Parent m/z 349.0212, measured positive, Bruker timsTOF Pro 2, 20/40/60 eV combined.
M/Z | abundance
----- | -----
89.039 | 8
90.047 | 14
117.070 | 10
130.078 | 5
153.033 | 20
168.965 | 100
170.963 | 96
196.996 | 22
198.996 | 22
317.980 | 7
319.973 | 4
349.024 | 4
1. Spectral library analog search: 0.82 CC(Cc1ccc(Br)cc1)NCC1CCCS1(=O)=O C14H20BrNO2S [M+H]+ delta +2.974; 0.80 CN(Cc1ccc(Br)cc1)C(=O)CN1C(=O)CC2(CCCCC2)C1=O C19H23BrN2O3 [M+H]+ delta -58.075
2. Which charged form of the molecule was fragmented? [M+H]+
3. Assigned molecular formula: C12H17BrN2O3S
4. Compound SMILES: CNS(=O)(=O)CC(=O)NC(C)Cc1ccccc1Br
